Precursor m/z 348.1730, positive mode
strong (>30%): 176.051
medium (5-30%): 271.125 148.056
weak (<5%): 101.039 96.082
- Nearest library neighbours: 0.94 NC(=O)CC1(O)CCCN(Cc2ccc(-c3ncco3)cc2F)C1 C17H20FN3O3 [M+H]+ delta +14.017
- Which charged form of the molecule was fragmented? [M+H]+
- Which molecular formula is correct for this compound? C18H22FN3O3
- Proposed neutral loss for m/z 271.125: C2H7NO2
- Compound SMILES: CNC(=O)CC1(O)CCCN(Cc2ccc(-c3ncco3)cc2F)C1
- Which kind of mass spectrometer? Bruker timsTOF Pro 2
- CE: 40 eV
